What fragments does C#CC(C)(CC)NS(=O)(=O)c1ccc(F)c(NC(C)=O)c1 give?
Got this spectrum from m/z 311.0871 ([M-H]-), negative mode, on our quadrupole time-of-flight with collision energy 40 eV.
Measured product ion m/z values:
+++ above 30% of base peak:
131.0365,194.9996,132.0457
++ 5-30%:
196.0077,147.0181
